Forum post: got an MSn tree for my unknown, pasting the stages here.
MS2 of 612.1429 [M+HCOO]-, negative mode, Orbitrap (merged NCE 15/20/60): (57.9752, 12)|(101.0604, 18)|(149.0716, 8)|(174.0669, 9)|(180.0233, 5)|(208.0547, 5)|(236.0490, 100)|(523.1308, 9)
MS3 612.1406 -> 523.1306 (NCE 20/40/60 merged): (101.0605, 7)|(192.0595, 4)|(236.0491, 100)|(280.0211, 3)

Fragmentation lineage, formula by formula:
C24H30N5O10S2- -(C2H3NO3)-> C22H27N4O7S2-
FORMULA: C23H29N5O8S2
CLASS: Organoheterocyclic compounds > Lactams > Beta lactams
SMILES: CCC=C(C(=O)NC1C(=O)N2C(C(=O)OCOC(=O)C(C)(C)C)=C(COC(N)=O)CSC12)c1csc(N)n1
NAME: Cefcapene pivoxil
